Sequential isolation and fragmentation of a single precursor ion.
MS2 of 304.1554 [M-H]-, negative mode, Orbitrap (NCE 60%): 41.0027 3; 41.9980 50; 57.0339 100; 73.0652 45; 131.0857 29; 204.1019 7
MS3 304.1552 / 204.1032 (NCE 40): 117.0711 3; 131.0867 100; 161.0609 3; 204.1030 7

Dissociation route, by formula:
C17H22NO4-, minus C5H8O2 gives C12H14NO2-
- Chemical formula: C17H23NO4
- Elucidated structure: Cc1ccc(C2CN(C(=O)OC(C)(C)C)CC2C(=O)O)cc1
